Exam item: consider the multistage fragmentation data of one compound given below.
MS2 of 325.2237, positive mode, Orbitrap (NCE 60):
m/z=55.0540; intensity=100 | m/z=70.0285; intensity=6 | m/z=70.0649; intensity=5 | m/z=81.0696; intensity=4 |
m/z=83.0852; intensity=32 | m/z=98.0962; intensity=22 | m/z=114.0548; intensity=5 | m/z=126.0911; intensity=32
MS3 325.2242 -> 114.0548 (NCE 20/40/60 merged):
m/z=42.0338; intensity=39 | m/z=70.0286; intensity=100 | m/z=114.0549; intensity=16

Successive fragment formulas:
C16H29N4O3+ -(C11H21N3O)-> C5H8NO2+
ADDUCT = [M+H]+
FORMULA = C16H28N4O3
SMILES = C1CCCN(C(=O)N2CCN(C(=O)N3CCOCC3)CC2)CC1
